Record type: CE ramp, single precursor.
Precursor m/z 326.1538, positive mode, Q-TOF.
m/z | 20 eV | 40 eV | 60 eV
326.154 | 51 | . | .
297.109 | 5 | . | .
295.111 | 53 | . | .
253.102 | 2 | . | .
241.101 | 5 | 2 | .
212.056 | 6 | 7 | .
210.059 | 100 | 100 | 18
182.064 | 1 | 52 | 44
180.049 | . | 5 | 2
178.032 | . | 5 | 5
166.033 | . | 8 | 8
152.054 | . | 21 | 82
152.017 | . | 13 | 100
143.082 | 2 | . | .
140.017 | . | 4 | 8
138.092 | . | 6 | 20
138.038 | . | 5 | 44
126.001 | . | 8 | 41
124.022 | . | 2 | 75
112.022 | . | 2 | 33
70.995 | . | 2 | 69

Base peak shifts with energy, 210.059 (C10H12NO2S+) first, then 152.017 (C7H6NOS+) at the top of the ramp.
Adduct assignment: [M+H]+
Fragment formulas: 295.111 C14H19N2O3S+, 210.059 C10H12NO2S+, 182.064 C9H12NOS+, 152.054 C8H10NS+, 152.017 C7H6NOS+, 138.038 C7H8NS+, 126.001 C5H4NOS+, 124.022 C6H6NS+
Provide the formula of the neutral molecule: C15H23N3O3S
2D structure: C(=O)(c1sc(C2CCCOC2)nc1C)N(C)CCC(=O)NC
Compound: N-methyl-3-{N-methyl-1-[4-methyl-2-(oxan-3-yl)-1,3-thiazol-5-yl]formamido}propanamide
